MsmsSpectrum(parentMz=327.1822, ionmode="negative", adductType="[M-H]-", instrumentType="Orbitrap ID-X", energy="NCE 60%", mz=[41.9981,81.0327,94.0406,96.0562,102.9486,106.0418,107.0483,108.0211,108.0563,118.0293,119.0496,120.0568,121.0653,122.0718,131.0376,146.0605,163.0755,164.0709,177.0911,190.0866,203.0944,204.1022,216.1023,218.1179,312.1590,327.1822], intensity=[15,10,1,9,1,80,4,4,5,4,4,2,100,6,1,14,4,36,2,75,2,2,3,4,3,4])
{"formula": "C18H24N4O2", "smiles": "CCc1ccc(O)c(C(=O)NC2CCN(c3nccn3C)CC2)c1"}
